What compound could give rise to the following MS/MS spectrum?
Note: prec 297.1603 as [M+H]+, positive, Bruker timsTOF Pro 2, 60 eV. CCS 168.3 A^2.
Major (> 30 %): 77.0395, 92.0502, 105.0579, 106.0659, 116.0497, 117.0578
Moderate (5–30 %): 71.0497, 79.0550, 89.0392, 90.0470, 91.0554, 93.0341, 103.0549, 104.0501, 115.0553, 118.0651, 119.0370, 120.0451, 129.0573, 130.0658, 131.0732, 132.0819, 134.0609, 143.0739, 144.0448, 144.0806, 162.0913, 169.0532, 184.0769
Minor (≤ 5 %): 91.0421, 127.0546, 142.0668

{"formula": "C18H20N2O2", "smiles": "CN(C(=O)c1cccc(NC2CCOC2)c1)c1ccccc1"}
